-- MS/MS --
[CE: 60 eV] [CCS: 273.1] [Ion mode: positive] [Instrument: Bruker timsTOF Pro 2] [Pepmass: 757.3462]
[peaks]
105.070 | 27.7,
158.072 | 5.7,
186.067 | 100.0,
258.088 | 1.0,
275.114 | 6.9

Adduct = [2M+H]+
Neutral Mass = 378.1692
Formula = C21H22N4O3
Fragments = 275.114 C13H15N4O3+, 186.067 C10H8N3O+, 158.072 C9H8N3+, 105.070 C8H9+
Groups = ester, amide, benzene ring
Name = 1-[(1-phenylethyl)carbamoyl]ethyl 3-(5-methyl-1H-1,2,4-triazol-3-yl)benzoate
Smiles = Cc1nc(-c2cccc(C(=O)OC(C)C(=O)NC(C)c3ccccc3)c2)n[nH]1
